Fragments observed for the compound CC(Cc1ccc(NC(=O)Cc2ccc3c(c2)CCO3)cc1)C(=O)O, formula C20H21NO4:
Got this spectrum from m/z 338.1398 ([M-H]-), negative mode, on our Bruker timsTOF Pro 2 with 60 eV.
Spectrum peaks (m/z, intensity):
#Product m/z	I(rel)	Ion
159.045	646	C10H7O2-
158.037	644	C10H6O2-
134.097	567	C9H12N-
132.082	339	C9H10N-
130.042	142	C9H6O-
118.066	166	C8H8N-
106.067	204	C7H8N-
92.051	999	C6H6N-
